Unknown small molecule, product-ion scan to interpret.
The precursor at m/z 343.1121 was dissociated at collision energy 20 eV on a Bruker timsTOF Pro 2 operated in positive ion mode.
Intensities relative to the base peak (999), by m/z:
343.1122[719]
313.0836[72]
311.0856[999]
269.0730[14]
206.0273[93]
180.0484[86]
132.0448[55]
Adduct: [M+H]+
Neutral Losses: CH4O (methanol) to 311.0856
Formula: C18H18N2O3S
Smiles: COCc1ccccc1NC(=O)c1sc(-c2ccc(C)o2)nc1C
